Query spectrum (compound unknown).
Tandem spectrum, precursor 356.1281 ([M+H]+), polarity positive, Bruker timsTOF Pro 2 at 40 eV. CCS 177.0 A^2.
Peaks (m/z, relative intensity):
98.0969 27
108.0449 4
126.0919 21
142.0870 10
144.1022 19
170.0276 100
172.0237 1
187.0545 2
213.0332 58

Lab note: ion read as [M+H]+, so M = 356.1281 - 1.0073 = 355.1208 Da.
The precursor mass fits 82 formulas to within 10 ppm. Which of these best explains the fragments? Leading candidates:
C15H21N3O5S +1.8 ppm, 100%
C13H23F2N3O2S2 +2.4 ppm, 100%
C17H18N5O2P +2.8 ppm, 99%
C10H22ClN7O3S +4.2 ppm, 100%
C12H19F2N3O7 +4.8 ppm, 100%
Fragment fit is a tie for C15H21N3O5S and C12H19F2N3O7. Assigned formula C15H21N3O5S (+1.8 ppm, RDBE 7).
Fragment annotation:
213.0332 C8H9N2O3S+, loss of C7H13NO2
170.0276 C7H8NO2S+, loss of C8H14N2O3
144.1022 C7H14NO2+, loss of C8H8N2O3S
142.0870 C7H12NO2+, loss of C8H10N2O3S
126.0919 C7H12NO+, loss of C8H10N2O4S
108.0449 C6H6NO+, loss of C9H16N2O4S
98.0969 C6H12N+, loss of C9H10N2O5S
Bond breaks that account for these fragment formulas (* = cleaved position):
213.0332 *C(=O)NCc1ncccc1S(C)(=O)=O
170.0276 *Cc1ncccc1S(C)(=O)=O
144.1022 *N1CCC(C)C(C(=O)O)C1
142.0870 *N1CCC(C)C(C(=O)O)C1
Note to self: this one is O=S(C)(=O)c1cccnc1CNC(=O)N1CCC(C)C(C(=O)O)C1, C15H21N3O5S.
